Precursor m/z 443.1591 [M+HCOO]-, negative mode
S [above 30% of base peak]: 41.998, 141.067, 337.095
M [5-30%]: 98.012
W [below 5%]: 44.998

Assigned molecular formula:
C19H27ClN2O5
Characteristic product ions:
41.998 = cyanate
Compound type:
Peptidomimetics / Hybrid peptides
Give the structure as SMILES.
c1cc(Cl)ccc1C(CC(=O)OC)NC(=O)C(NC(=O)OC(C)C)C(C)C
Compound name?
(S,S)-Valifenalate
MS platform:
Orbitrap ID-X, MSn scans merged into one pseudo-MS2
Which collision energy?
stepped or merged NCE 15/20/40/60
